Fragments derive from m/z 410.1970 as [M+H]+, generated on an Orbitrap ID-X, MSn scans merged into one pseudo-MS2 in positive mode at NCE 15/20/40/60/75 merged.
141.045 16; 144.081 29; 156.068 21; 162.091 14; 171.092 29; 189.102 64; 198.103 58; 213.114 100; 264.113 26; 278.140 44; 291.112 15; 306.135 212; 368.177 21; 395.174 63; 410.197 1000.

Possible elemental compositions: C19H30F3NO3S (-0.3 ppm), C25H23N5O (-1.3 ppm), C22H32FNOS2 (-3.0 ppm), C16H31F4NO4S (-3.1 ppm), C18H29F2NO7 (-3.6 ppm); 43 CHNOPSFCl formulas within 5 ppm. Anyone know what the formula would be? C25H23N5O. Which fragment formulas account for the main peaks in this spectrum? 395.174 C24H21N5O+; 306.135 C17H16N5O+; 198.103 C12H12N3+. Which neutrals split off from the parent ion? CH3 (a methyl radical) to 395.174. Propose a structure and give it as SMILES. CCc1ccc2nc(Nc3ncc4c(n3)CC(c3ccccc3)CC4=O)nc(C)c2c1. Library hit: 2-[(6-ethyl-4-methylquinazolin-2-yl)amino]-7-phenyl-7,8-dihydroquinazolin-5(6H)-one.
